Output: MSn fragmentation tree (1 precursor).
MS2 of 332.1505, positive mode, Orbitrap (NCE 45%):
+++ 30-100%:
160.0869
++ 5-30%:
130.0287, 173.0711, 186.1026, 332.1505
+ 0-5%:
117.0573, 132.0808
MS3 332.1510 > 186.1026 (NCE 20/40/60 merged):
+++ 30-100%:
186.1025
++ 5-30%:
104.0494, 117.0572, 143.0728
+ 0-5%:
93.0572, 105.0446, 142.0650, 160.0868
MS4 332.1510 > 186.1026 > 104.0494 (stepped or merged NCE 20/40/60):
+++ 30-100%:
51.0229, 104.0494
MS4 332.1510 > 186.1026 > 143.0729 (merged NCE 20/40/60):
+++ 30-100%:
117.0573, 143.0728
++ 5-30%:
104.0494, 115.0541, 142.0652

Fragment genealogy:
C19H18N5O+ -(C8H6N2O)-> C11H12N3+ -(C4H6N2)-> C7H6N+
C19H18N5O+ -(C8H6N2O)-> C11H12N3+ -(CH3N2)-> C10H9N+
ADDUCT	[M+H]+
FORMULA	C19H17N5O
SMILES	N#Cc1cccc(C(=O)NCCn2nc(-c3ccncc3)cc2C)c1
